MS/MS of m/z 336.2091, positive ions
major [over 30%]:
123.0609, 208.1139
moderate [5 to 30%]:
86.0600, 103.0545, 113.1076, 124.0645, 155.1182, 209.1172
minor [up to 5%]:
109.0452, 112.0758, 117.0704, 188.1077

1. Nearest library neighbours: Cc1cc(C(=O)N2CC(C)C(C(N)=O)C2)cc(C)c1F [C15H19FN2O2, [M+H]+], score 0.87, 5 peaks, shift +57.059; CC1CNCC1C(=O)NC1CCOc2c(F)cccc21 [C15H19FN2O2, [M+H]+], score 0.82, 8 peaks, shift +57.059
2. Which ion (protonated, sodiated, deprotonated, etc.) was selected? [M+H]+
3. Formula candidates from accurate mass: C18H26FN3O2 (+2.7 ppm), C10H25N9O4 (-3.4 ppm), C11H23F2N9O (+7.3 ppm), C13H24F3N7 (-8.1 ppm), C16H34NO2PS (-8.8 ppm); 21 CHNOPSFCl formulas within 10 ppm
4. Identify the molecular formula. C18H26FN3O2
5. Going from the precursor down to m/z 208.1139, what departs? C6H12N2O
6. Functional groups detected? amide; tertiary amine; benzene ring; piperazine; aryl fluoride
7. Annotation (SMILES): CC(=O)N1CCN(CCNC(=O)CC(C)c2ccccc2F)CC1
8. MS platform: Bruker timsTOF Pro 2
9. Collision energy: 40 eV
10. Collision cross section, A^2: 177.9
